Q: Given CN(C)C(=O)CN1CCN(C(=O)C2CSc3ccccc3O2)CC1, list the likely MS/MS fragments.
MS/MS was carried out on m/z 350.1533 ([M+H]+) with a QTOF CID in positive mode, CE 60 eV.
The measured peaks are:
add_peak(70.0656, 13) | add_peak(77.0394, 3) | add_peak(79.0544, 4) | add_peak(82.0654, 22) | add_peak(84.0680, 5) | add_peak(96.0816, 6) | add_peak(97.0765, 6) | add_peak(98.0609, 51) | add_peak(98.0838, 8) | add_peak(99.0925, 100) | add_peak(107.0501, 16) | add_peak(118.0424, 14) | add_peak(122.0617, 3) | add_peak(123.0270, 46) | add_peak(124.0769, 32) | add_peak(125.1081, 4) | add_peak(133.0115, 11) | add_peak(151.0220, 95) | add_peak(153.0174, 5) | add_peak(153.1031, 46).
CCS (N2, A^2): 183.8
